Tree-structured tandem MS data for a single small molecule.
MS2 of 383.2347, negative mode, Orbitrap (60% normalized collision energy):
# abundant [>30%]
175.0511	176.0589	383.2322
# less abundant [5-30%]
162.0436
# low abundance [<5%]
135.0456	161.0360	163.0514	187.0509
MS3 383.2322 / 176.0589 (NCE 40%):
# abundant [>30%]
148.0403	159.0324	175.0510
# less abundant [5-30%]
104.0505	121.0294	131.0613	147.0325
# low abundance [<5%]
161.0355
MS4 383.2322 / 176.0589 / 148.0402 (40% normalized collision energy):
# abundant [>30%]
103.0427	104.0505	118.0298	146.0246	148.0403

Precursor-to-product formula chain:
C23H31N2O3-, minus C14H23O gives C9H8N2O2-, minus CH2N gives C8H6NO2-
adduct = [M-H]-
formula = C23H32N2O3
class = Isoindoles and derivatives / Isoindoles
smiles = CC1CCC2C(C)(C)C(O)CCC2(C)C12Cc1c(O)cc3c(c1O2)C(N)=NC3
